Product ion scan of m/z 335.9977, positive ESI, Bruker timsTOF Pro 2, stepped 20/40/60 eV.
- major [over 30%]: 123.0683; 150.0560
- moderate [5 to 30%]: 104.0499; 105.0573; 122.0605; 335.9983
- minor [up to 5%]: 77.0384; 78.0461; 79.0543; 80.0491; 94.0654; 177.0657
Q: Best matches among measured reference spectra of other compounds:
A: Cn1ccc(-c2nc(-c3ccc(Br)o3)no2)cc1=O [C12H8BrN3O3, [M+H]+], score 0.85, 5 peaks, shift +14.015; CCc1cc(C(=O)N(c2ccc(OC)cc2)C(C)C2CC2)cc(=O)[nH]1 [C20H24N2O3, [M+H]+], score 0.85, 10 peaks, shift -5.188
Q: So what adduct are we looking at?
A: [M+H]+
Q: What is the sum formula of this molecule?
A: C13H10BrN3O3
Q: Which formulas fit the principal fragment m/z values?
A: 123.0683 C7H9NO+, 122.0605 C7H8NO+, 105.0573 C7H7N+, 104.0499 C7H6N+, 94.0654 C6H8N+
Q: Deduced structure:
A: CCc1cc(-c2nc(-c3ccc(Br)o3)no2)cc(=O)[nH]1
